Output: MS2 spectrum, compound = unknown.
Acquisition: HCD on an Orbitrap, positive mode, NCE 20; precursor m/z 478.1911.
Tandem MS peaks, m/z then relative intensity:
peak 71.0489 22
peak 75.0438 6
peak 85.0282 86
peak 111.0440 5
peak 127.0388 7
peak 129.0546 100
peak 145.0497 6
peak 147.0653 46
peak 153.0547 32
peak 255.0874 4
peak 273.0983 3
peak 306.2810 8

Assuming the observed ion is [M+NH4]+, M is 478.1911 - 18.0338 = 460.1573 Da.
Tolerance 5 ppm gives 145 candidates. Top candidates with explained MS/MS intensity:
C20H27F2N2O6P -0.4 ppm, 97%
C17H20N10O6 +1.2 ppm, 97%
C21H29FO8S +1.2 ppm, 97%
C20H28O12 -1.7 ppm, 95%
Equal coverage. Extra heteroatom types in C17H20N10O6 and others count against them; C20H28O12 stands (-1.7 ppm, RDBE 7).
Fragment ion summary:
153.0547 C8H9O3+, loss of C12H23NO9
147.0653 C6H11O4+, loss of C14H21NO8
145.0497 C6H9O4+, loss of C14H23NO8
129.0546 C6H9O3+, loss of C14H23NO9
127.0388 C6H7O3+, loss of C14H25NO9
111.0440 C6H7O2+, loss of C14H25NO10
85.0282 C4H5O2+, loss of C16H27NO10
75.0438 C3H7O2+, loss of C17H25NO10
71.0489 C4H7O+, loss of C16H25NO11
Which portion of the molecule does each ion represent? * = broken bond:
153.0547 *Oc1ccccc1C(=O)OC
147.0653 *C1OC(C)C(O)C(O)C1O
145.0497 *C1OC(C)C(O)C(O)C1O
85.0282 *C(C)C(O)C(*)O
To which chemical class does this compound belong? Carbohydrates and carbohydrate conjugates
All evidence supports C20H28O12 with the connectivity COC(=O)c1ccccc1OC1OC(CO)C(O)C(O)C1OC1OC(C)C(O)C(O)C1O.
